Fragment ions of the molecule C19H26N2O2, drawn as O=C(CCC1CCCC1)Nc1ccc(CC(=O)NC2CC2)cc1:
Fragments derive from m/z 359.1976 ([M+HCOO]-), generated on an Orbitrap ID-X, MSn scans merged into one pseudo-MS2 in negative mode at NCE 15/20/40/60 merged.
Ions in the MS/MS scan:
Big peaks, >30% at m/z 313.1918 [C19H25N2O2-].
Mid-size peaks, 5-30% at m/z 230.1548 [C15H20NO-],44.9977,189.1032 [C11H13N2O-],41.9983 [CNO-].
Small peaks, <5% at m/z 132.0455 [C8H6NO-],229.1470 [C15H19NO-].
